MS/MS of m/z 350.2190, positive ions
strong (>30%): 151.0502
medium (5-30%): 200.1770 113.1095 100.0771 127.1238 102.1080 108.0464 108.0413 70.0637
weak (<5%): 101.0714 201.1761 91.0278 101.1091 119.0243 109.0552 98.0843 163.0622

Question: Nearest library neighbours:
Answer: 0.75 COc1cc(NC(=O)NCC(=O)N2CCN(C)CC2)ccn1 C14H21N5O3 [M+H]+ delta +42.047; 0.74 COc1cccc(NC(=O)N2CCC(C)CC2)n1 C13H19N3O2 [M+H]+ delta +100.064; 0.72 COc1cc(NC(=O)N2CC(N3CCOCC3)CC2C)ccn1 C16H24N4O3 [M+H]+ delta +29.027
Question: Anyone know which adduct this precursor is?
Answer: [M+H]+
Question: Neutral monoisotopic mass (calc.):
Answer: 349.2114
Question: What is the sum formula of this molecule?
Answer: C17H27N5O3
Question: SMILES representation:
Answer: COc1cccc(NC(=O)N2CCOC(CN3CCN(C)CC3)C2)n1
Question: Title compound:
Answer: N-(6-methoxypyridin-2-yl)-2-[(4-methylpiperazin-1-yl)methyl]morpholine-4-carboxamide
Question: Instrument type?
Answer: Bruker timsTOF Pro 2
Question: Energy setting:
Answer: 40 eV
Question: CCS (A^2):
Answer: 179.5
